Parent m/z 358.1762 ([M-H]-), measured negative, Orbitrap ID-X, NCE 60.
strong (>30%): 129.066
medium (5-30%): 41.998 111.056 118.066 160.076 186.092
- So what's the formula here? C19H25N3O4
- Canonical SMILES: CC(=O)N1CC(O)CC1C(=O)NC(C)c1ccc(NC(=O)C2CC2)cc1
